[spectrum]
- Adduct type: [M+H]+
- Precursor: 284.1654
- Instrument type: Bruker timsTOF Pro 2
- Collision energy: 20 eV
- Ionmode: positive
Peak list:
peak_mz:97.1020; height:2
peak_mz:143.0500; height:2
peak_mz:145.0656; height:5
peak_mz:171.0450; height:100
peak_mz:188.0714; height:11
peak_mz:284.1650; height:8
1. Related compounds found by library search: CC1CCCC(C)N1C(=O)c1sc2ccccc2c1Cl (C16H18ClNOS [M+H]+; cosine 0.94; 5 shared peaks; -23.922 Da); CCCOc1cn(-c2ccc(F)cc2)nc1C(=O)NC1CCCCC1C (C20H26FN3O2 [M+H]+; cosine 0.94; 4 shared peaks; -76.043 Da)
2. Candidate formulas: C10H23ClFN5O (+2.1 ppm), C18H21NO2 (+3.2 ppm), C13H21F4NO (+7.8 ppm), C15H25NO2S (-8.7 ppm); 17 CHNOPSFCl formulas within 10 ppm
3. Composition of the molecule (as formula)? C18H21NO2
4. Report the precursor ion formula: C18H22NO2+
5. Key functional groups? amide; phenol; benzene ring
6. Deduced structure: CC(C)(CNC(=O)c1cccc2cc(O)ccc12)C1CC1
